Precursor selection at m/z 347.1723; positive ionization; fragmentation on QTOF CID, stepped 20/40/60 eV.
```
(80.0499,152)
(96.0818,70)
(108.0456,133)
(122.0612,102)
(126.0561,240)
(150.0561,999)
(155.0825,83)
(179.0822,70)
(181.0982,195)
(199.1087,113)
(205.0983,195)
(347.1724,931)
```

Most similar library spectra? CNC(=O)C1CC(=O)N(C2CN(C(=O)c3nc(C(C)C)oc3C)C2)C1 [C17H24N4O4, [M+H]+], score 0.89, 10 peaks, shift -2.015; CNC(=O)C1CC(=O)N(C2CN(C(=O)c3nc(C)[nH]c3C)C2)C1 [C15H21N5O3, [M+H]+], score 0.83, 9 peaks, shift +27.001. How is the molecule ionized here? [M+H]+. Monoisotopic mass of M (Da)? 346.1641. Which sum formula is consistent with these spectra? C17H22N4O4. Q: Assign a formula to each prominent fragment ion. 205.0983 C11H13N2O2+, 181.0982 C9H13N2O2+, 150.0561 C8H8NO2+, 126.0561 C6H8NO2+, 80.0499 C5H6N+. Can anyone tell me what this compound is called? 1-[1-(2-cyclopropyl-5-methyl-1,3-oxazole-4-carbonyl)azetidin-3-yl]-N-methyl-5-oxopyrrolidine-3-carboxamide. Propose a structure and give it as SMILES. O=C1CC(C(=O)NC)CN1C1CN(C(=O)c2nc(C3CC3)oc2C)C1.
